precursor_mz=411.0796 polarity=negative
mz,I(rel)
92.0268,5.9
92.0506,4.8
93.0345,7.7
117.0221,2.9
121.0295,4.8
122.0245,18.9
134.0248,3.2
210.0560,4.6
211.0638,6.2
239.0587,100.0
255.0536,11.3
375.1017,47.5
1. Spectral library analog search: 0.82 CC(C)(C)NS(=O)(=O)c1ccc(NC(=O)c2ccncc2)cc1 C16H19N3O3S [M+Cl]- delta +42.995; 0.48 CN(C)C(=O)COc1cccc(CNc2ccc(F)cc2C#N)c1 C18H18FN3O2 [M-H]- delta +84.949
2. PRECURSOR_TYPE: [M+Cl]-
3. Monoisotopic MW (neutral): 376.1093
4. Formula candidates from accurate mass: C11H26ClN4O4PS (+0.3 ppm), C18H20N2O5S (+2.4 ppm), C14H20N2O10 (-4.2 ppm); 67 CHNOPSFCl formulas within 5 ppm
5. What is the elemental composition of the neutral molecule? C18H20N2O5S
6. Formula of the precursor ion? C18H20ClN2O5S-
7. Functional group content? amide, sulfonamide, benzene ring
8. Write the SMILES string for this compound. c1cc(S(=O)(=O)N(CC)CC)ccc1NC(=O)c1ccc2c(c1)OCO2
9. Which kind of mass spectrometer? Orbitrap ID-X, MSn scans merged into one pseudo-MS2
10. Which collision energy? stepped or merged NCE 15/20/40/60
